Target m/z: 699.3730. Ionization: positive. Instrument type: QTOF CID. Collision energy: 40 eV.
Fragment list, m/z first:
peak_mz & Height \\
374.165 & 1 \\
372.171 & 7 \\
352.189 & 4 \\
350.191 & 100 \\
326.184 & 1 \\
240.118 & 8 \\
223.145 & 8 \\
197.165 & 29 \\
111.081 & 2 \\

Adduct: [2M+H]+
Neutral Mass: 349.1824
Formula: C18H27N3O2S
Fragments: 240.118 C11H18N3OS+; 223.145 C12H19N2O2+; 197.165 C11H21N2O+
Rdbe: 7
Smiles: O=C(NCCc1cccs1)NC1CCN(C(=O)C2CCCCC2)C1
